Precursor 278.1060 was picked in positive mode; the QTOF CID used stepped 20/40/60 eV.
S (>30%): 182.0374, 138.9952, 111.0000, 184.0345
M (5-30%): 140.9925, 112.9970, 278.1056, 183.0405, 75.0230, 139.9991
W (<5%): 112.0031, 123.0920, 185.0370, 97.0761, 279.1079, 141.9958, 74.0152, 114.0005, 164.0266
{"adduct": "[M+H]+", "neutral_mass": "277.0982", "precursor_ion": "C14H17ClN3O+", "fragments": "182.0374 C9H9ClNO+, 138.9952 C7H4ClO+, 123.0920 C7H11N2+, 111.0000 C6H4Cl+, 75.0230 C6H3+", "formula": "C14H16ClN3O", "rdbe": "8", "groups": "amide, benzene ring, pyrazole, aryl chloride", "smiles": "Cc1cc(C)n(CCNC(=O)c2ccccc2Cl)n1"}
